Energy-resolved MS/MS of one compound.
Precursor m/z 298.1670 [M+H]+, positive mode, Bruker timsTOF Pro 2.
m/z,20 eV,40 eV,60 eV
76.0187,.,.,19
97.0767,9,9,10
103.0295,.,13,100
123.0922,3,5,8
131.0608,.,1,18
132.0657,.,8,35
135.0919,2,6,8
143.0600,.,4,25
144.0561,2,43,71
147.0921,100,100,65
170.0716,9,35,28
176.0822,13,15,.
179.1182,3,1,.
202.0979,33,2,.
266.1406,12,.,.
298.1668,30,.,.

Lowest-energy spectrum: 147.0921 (C9H11N2+) on top. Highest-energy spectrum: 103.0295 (C6H3N2+) on top.
fragments: 266.1406 C15H16N5+; 202.0979 C11H12N3O+; 176.0822 C9H10N3O+; 170.0716 C10H8N3+; 147.0921 C9H11N2+; 144.0561 C8H6N3+; 143.0600 C9H7N2+; 131.0608 C8H7N2+
formula: C16H19N5O
smiles: COC1CC(c2nc(C)c(C)[nH]2)N(c2ccc(C#N)cn2)C1
